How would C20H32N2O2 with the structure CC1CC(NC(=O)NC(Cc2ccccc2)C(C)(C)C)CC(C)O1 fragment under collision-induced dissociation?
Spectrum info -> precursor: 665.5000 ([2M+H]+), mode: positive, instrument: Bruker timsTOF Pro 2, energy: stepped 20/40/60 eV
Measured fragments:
69.070 10 C5H9+
105.070 2 C8H9+
113.096 18 C7H13O+
130.123 61 C7H16NO+
221.165 5 C13H21N2O+
333.254 100 C20H33N2O2+
